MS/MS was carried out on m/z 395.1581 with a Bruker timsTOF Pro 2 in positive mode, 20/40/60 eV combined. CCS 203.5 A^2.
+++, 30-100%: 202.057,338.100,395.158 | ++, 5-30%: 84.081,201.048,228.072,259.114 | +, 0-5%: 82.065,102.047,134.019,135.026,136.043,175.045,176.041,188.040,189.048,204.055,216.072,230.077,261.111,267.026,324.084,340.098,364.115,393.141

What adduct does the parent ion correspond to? [M+H]+. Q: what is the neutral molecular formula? C18H26N4O2S2. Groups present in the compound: tertiary amine; aniline nitrogen; sulfonamide; benzene ring; piperazine; thiazole. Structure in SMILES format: CCN(CC)S(=O)(=O)c1ccc(-c2csc(N3CCN(C)CC3)n2)cc1.
